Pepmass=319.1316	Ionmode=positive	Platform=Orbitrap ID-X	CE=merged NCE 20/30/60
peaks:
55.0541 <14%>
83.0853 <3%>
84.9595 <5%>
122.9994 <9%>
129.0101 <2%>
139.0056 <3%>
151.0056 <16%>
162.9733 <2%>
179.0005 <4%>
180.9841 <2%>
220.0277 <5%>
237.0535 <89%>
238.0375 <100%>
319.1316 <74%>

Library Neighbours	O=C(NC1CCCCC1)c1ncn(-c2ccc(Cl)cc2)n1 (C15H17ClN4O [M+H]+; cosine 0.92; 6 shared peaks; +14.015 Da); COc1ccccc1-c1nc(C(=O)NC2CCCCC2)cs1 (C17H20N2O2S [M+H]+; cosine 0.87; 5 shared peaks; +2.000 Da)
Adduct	[M+H]+
Formula	C16H19ClN4O
Precursor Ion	C16H20ClN4O+
Fragments	237.0535 C10H10ClN4O+, 220.0277 C10H7ClN3O+, 55.0541 C4H7+
Groups	amide; benzene ring; aryl chloride
Smiles	Cc1nc(C(=O)NC2CCCCC2)nn1-c1cccc(Cl)c1
